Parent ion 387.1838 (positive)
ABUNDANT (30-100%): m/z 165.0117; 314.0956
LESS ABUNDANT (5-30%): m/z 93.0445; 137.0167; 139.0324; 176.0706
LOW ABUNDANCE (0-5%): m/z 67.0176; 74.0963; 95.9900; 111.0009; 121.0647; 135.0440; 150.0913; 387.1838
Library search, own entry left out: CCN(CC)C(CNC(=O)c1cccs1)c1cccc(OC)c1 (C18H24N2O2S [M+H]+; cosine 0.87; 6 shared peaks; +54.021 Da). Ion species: [M+H]+. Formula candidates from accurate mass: C22H27ClN2O2 (+1.1 ppm), C17H30ClF3N2S (-1.3 ppm), C11H25F2N8O3P (+2.6 ppm), C20H26N4O2S (-2.9 ppm), C17H28Cl2N6 (+3.3 ppm); 47 CHNOPSFCl formulas within 5 ppm. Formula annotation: C20H26N4O2S. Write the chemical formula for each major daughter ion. 314.0956 C16H16N3O2S+, 176.0706 C10H10NO2+, 165.0117 C7H5N2OS+, 139.0324 C6H7N2S+, 137.0167 C6H5N2S+. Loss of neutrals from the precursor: C4H11N (diethylamine) to 314.0956. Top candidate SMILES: CCN(CC)C(CNC(=O)c1sc2nccn2c1C)c1cccc(OC)c1. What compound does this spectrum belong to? N-[2-(diethylamino)-2-(3-methoxyphenyl)ethyl]-3-methylimidazo[2,1-b][1,3]thiazole-2-carboxamide. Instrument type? Orbitrap ID-X. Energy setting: merged NCE 20/30/60.
